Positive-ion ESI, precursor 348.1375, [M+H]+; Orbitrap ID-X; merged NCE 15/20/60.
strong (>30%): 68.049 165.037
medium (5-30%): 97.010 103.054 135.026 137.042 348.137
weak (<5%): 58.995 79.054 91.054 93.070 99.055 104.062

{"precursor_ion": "C17H22N3O3S+", "formula": "C17H21N3O3S", "rdbe": "9", "smiles": "CCc1nnc(C2CC(O)CN2C(=O)c2csc3c2CCCC3)o1"}
